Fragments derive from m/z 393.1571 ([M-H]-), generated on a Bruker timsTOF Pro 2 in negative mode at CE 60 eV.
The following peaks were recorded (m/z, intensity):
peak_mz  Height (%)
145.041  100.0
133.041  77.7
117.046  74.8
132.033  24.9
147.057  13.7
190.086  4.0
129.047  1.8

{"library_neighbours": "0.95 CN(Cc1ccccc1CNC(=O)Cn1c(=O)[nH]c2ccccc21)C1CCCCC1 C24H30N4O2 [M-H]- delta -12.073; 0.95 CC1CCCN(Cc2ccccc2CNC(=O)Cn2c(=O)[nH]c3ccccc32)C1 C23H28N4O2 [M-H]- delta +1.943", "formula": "C21H22N4O4", "fragments": "147.057 C8H7N2O-, 145.041 C8H5N2O-, 133.041 C7H5N2O-, 132.033 C7H4N2O-, 117.046 C7H5N2-", "groups": "amide; benzene ring; morpholine; imidazole", "smiles": "O=C(Cn1c(=O)[nH]c2ccccc21)NCc1ccc(C(=O)N2CCOCC2)cc1"}
